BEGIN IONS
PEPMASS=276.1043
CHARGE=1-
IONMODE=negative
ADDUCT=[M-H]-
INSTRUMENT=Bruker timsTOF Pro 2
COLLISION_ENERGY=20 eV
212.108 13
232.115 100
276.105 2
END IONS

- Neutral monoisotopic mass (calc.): 277.1114
- Chemical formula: C15H16FNO3
- For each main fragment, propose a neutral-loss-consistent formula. 232.115 C14H15FNO-, 212.108 C14H14NO-
- 2D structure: O=C(O)Cc1ccc(NC(=O)C2CC=CCC2)cc1F
